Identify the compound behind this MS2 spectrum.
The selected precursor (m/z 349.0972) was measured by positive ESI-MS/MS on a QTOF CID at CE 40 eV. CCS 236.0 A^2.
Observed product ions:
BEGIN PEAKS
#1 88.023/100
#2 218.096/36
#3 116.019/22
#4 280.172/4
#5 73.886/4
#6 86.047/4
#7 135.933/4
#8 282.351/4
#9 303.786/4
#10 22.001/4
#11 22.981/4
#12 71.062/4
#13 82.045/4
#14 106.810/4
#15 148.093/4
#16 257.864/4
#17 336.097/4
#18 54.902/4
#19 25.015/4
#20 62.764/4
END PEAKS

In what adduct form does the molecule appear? [M+H]+. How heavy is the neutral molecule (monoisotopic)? 348.0892. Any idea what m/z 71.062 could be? C3H7N2+. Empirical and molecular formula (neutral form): C15H16N4O4S. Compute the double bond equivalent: 10. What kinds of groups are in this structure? amide, lactam, thioether, benzene ring. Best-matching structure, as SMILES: Cc1nc(COc2ccc(NC(=O)CN3CSCC3=O)cc2)no1.
